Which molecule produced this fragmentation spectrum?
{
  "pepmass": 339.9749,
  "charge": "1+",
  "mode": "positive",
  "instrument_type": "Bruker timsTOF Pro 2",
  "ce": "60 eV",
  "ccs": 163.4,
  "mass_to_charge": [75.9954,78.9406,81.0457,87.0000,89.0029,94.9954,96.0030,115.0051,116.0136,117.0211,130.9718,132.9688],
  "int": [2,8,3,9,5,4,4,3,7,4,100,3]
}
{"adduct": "[M+H]+", "formula": "C10H11Cl2N3O2S2", "smiles": "CN(Cc1ccc(Cl)s1)S(=O)(=O)c1c(Cl)cnn1C"}
